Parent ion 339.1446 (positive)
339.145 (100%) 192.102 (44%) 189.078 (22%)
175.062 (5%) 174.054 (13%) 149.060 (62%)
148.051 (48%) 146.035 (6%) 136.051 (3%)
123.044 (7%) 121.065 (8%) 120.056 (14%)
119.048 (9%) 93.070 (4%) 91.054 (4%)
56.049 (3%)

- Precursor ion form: [M+H]+
- Anyone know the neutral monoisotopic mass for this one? 338.1379
- Which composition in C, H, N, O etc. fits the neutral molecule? C18H18N4O3
- Deduce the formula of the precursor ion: C18H19N4O3+
- Assign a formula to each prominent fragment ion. 192.102 C11H14NO2+; 174.054 C10H8NO2+; 149.060 C9H9O2+; 148.051 C7H6N3O+; 123.044 C7H7O2+; 121.065 C8H9O+; 120.056 C6H6N3+; 119.048 C6H5N3+
- Which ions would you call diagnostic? 91.054 = benzyl/tropylium
- Unsaturation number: 12
- Any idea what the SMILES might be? O1CCOc2cc(CN(CC)C(=O)c3cnc4nc[nH]c4c3)ccc21
- Instrument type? Orbitrap ID-X
- Energy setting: merged NCE 20/45/60
